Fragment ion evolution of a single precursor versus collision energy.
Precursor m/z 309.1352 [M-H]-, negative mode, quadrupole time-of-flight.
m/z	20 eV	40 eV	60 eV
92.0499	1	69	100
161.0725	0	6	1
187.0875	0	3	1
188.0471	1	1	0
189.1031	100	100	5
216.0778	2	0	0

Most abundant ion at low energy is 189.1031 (C11H13N2O-); at high energy it is 92.0499 (C6H6N-).
Fragments: 189.1031 C11H13N2O-, 92.0499 C6H6N-
Formula: C17H18N4O2
Smiles: O=C(Nc1ccccc1)C1CCCN1C(=O)Nc1ccncc1
